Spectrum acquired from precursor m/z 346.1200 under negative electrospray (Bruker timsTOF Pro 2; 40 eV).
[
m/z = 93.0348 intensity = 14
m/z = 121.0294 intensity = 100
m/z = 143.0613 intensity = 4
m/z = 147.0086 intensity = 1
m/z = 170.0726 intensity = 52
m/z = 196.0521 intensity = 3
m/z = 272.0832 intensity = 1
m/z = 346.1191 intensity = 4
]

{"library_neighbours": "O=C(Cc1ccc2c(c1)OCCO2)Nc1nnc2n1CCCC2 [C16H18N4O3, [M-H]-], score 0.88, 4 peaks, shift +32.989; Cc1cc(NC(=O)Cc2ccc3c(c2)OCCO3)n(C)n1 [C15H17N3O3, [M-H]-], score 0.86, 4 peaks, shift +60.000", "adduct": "[M-H]-", "neutral_mass": "347.1270", "candidate_formulas": "C20H17N3O3 (+0.8 ppm), C17H21ClF3NO (+2.6 ppm), C11H23ClFN3O6 (+3.8 ppm), C10H24ClFN5O3P (-4.8 ppm), C20H20ClF2N (+5.9 ppm); 76 CHNOPSFCl formulas within 10 ppm", "formula": "C20H17N3O3", "fragments": "196.0521 C11H6N3O-; 170.0726 C10H8N3-; 121.0294 C7H5O2-; 93.0348 C6H5O-", "smiles": "O1CCOc2ccc(CC(=O)Nc3cnc(-c4ccccc4)nc3)cc21"}
